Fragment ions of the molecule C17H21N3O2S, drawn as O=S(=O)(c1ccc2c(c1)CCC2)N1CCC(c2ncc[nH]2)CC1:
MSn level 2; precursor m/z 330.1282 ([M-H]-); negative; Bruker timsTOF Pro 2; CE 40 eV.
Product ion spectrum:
Dominant (above 30% of base peak): 196.044; 181.033; 121.077. Intermediate (5-30%): 150.104; 132.082; 117.071; 106.054. Minor (below 5%): 330.130; 180.025; 179.018; 148.088; 133.065; 130.066.
